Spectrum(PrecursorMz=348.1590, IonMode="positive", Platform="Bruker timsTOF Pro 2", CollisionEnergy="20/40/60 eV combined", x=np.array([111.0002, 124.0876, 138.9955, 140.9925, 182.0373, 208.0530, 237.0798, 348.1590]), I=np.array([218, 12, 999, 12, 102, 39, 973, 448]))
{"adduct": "[M+H]+", "candidate_formulas": "C14H22F5NO3 (-0.8 ppm), C17H22ClN5O (+1.3 ppm), C9H20F3N7O4 (-3.4 ppm); 59 CHNOPSFCl formulas within 10 ppm", "formula": "C17H22ClN5O", "precursor_ion": "C17H23ClN5O+", "smiles": "C1CN(Cc2nnc(C)n2CC)CCN1C(=O)c1ccc(Cl)cc1", "name": "1-(4-chlorobenzoyl)-4-[(4-ethyl-5-methyl-4H-1,2,4-triazol-3-yl)methyl]piperazine"}
